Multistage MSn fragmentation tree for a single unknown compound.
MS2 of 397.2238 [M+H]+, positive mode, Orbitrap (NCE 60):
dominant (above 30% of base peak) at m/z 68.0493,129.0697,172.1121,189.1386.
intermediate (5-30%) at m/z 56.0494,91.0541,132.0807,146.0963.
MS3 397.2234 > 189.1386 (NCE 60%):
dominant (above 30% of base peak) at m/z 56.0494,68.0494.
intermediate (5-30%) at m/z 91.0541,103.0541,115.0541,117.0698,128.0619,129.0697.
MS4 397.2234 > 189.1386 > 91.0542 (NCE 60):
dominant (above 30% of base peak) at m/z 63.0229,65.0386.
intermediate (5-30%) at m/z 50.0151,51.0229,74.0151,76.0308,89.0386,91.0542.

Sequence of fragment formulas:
C22H29N4O3+ -(C10H12N2O3)-> C12H17N2+ -(C5H10N2)-> C7H7+
1. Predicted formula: C22H28N4O3
2. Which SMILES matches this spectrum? CC(C(=O)N1CCN(C(=O)c2ccco2)CC1)N1CC(N)C(c2ccccc2)C1
